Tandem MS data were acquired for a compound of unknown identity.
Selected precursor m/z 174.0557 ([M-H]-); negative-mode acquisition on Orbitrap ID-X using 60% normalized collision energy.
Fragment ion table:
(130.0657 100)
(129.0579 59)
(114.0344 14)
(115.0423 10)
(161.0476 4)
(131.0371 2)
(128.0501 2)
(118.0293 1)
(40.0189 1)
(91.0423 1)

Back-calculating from [M-H]-, 174.0557 + 1.0073 yields a neutral mass of 175.0630 Da.
The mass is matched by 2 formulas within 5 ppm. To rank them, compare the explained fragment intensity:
C10H9NO2 -2.0 ppm, 100%
C5H10ClN5 +2.9 ppm, 1%
The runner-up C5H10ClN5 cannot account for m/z 130.0657, which C10H9NO2 explains as C9H8N-.
Formula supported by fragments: C10H9NO2, -2.0 ppm, RDBE 7.
Explaining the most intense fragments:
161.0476 C9H7NO2-, loss of CH
130.0657 C9H8N-, loss of carbon dioxide (CO2)
129.0579 C9H7N-, loss of CHO2
115.0423 C8H5N-, loss of C2H3O2
114.0344 C8H4N-, loss of C2H4O2
Substructures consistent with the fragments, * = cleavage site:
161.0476 *c1ccc2cc(C(=O)O)[nH]c2c1
130.0657 *c1cc2ccc(C)cc2[nH]1
129.0579 *c1cc2ccc(C)cc2[nH]1
115.0423 *c1ccc2cc(*)[nH]c2c1
This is 6-Methyl-1H-indole-2-carboxylic acid (C10H9NO2): Cc1ccc2cc(C(=O)O)[nH]c2c1
